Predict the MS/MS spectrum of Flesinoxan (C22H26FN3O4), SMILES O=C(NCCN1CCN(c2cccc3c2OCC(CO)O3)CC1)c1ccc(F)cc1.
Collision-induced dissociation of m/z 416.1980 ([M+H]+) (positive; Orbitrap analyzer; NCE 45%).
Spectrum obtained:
119.0857(7),
120.0891(4),
123.0242(18) C7H4FO+,
166.0666(100) C9H9FNO+,
208.0973(3) C11H14NO3+,
251.1395(11) C13H19N2O3+
